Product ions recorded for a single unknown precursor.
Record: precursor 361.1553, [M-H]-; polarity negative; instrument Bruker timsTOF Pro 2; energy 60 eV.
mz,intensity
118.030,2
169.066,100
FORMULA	C22H22N2O3
SMILES	CNC(=O)c1ccc(NC(=O)C(C)c2ccc3cc(OC)ccc3c2)cc1
